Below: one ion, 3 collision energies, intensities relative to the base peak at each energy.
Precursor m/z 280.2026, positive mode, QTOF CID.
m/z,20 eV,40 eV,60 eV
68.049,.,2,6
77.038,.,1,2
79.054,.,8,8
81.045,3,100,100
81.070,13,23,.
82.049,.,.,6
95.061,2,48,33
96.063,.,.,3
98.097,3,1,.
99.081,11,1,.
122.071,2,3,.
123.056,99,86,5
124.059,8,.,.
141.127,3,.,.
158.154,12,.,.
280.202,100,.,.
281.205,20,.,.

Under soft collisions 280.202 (C15H26N3O2+) leads; under hard collisions 81.045 (C4H5N2+) leads.
adduct: [M+H]+
fragments: 158.154 C9H20NO+, 123.056 C6H7N2O+, 99.081 C6H11O+, 95.061 C5H7N2+, 81.070 C6H9+, 81.045 C4H5N2+
formula: C15H25N3O2
smiles: CC(C)OC1CC(NC(=O)CCc2c[nH]cn2)C1(C)C
name: N-[2,2-dimethyl-3-(propan-2-yloxy)cyclobutyl]-3-(1H-imidazol-4-yl)propanamide
